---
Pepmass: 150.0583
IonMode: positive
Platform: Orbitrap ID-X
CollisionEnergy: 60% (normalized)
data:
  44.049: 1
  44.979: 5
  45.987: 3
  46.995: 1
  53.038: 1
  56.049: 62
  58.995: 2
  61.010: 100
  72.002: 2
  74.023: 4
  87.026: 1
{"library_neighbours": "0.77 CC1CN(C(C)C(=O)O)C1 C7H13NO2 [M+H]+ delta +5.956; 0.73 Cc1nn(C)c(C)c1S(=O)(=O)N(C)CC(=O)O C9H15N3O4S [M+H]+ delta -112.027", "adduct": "[M+H]+", "formula": "C5H11NO2S", "class": "Amino acids, peptides, and analogues", "name": "methionine", "smiles": "CSCCC(N)C(=O)O", "reported_from": "Caenorhabditis elegans, Homo sapiens, Escherichia coli, Saccharomyces cerevisiae, among others"}
